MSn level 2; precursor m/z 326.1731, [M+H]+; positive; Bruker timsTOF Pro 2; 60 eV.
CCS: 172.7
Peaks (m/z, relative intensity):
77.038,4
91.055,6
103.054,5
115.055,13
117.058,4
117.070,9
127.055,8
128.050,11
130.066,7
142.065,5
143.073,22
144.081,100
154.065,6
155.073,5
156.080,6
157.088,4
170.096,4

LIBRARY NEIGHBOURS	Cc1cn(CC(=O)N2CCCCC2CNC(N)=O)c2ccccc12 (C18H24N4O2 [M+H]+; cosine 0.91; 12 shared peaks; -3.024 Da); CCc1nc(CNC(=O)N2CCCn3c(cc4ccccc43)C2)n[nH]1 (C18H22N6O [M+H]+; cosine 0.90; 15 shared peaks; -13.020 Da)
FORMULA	C16H19N7O
FRAGMENTS	144.081 C10H10N+, 143.073 C10H9N+, 115.055 C9H7+
SMILES	C(=O)(NCc1nnn(C)n1)N1CCCn2c(cc3ccccc32)C1
